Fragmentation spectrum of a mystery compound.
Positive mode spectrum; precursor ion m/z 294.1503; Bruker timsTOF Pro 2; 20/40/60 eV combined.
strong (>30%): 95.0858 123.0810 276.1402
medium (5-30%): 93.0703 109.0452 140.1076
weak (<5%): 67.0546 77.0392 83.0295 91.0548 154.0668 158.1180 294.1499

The [M+H]+ assignment implies a neutral mass of 294.1503 - 1.0073 = 293.1430 Da.
The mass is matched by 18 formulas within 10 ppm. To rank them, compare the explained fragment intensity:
C16H20FNO3 +1.0 ppm, 100%
C10H21FN5O2P +4.5 ppm, 100%
C11H21ClFN5O +3.9 ppm, 85%
C9H17F2N7O2 +6.3 ppm, 83%
Tied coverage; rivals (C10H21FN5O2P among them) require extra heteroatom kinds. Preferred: C16H20FNO3, +1.0 ppm, RDBE 7.
Top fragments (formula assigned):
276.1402 C16H19FNO2+, loss of water (H2O)
140.1076 C8H14NO+, loss of C8H7FO2
123.0810 C8H11O+, loss of C8H10FNO2
109.0452 C7H6F+, loss of C9H15NO3; fluorobenzyl
95.0858 C7H11+, loss of C9H10FNO3
Fragment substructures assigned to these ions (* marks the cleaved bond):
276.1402 *C(=O)C1CCCCCC1NC(=O)Cc1ccc(F)cc1
123.0810 *C(=O)C1CCCCCC1*
109.0452 *Cc1ccc(F)cc1
95.0858 *C1CCCCCC1*
The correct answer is 2-[2-(4-fluorophenyl)acetamido]cycloheptane-1-carboxylic acid, C16H20FNO3, SMILES O=C(Cc1ccc(F)cc1)NC1CCCCCC1C(=O)O.
